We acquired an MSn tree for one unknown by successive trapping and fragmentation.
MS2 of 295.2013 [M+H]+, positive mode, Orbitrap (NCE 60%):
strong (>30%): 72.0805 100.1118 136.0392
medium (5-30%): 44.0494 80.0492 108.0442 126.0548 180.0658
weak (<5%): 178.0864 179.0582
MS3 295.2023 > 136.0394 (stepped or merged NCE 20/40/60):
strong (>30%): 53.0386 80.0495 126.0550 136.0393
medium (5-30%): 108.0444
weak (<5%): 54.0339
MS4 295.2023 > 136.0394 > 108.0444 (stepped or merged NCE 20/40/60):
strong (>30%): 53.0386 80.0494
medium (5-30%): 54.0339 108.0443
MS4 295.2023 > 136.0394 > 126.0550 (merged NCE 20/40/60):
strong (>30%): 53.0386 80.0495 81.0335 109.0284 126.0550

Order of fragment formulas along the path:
C16H27N2O3+ -(C9H21NO)-> C7H6NO2+ -(CO)-> C6H6NO+
1. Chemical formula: C16H26N2O3
2. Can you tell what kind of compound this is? Benzenoids > Benzene and substituted derivatives > Benzoic acids and derivatives
3. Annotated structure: CCCOc1ccc(C(=O)OCCN(CC)CC)cc1N
4. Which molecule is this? proparacaine
